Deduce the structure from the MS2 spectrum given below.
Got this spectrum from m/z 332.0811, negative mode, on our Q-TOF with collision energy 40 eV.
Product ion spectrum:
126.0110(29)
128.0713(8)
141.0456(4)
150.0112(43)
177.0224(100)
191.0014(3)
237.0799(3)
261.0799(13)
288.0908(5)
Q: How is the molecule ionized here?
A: [M-H]-
Q: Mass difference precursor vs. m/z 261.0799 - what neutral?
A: C2HNO2
Q: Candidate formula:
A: C16H16ClN3O3
Q: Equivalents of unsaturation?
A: 10
Q: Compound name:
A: 1-[1-(3-chlorophenyl)-1H-pyrazole-4-carbonyl]piperidine-3-carboxylic acid
Q: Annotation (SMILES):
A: O=C(O)C1CCCN(C(=O)c2cnn(-c3cccc(Cl)c3)c2)C1
